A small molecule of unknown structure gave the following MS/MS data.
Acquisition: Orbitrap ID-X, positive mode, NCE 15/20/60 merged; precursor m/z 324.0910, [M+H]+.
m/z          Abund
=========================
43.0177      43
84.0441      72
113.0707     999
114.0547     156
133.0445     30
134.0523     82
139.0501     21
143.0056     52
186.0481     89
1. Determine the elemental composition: C15H15ClFN3O2
2. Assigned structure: N(C(=O)NCc1cc(C)on1)C1CC1c1ccc(Cl)c(F)c1
